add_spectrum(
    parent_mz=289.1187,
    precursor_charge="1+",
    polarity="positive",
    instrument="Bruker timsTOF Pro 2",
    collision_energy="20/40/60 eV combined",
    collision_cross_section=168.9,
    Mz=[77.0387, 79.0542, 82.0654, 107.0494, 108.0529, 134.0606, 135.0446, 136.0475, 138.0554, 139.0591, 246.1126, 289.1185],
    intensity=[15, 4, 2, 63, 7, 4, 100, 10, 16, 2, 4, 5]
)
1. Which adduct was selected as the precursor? [M+H]+
2. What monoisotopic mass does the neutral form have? 288.1110
3. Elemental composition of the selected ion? C15H17N2O4+
4. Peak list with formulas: 138.0554 C7H8NO2+, 135.0446 C8H7O2+, 107.0494 C7H7O+
5. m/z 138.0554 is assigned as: C7H8NO2+
6. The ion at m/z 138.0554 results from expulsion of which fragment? C8H9NO2
7. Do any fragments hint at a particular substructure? 77.0387 = phenyl
8. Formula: C15H16N2O4
9. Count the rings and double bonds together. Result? 9
10. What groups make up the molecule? carboxylic acid, amide, benzene ring
11. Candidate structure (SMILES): C(=O)(O)c1ccc(CNC(=O)c2ncoc2C(C)C)cc1
